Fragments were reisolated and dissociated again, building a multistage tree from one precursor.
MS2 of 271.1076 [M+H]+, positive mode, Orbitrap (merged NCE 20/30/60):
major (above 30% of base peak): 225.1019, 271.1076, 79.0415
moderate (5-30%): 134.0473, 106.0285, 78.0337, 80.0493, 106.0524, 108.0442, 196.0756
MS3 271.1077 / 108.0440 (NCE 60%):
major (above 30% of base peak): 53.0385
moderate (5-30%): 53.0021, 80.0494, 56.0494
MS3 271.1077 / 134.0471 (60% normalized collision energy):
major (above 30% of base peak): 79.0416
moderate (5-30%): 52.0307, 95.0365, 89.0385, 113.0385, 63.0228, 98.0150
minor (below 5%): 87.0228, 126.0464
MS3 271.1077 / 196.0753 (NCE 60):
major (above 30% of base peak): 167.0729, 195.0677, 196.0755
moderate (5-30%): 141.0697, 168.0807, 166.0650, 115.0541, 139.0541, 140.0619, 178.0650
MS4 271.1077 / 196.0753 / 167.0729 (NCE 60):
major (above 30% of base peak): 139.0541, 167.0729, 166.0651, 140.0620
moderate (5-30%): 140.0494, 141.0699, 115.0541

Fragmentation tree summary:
C15H15N2O3+, minus C9H9NO2 gives C6H6NO+
C15H15N2O3+, minus C8H9O2 gives C7H6N2O+
Question: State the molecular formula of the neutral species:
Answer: C15H14N2O3
Question: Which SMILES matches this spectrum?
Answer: O=C(NC(Cc1ccccc1)C(=O)O)c1cccnc1
Question: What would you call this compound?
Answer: 3-phenyl-2-[(pyridin-3-yl)formamido]propanoic acid
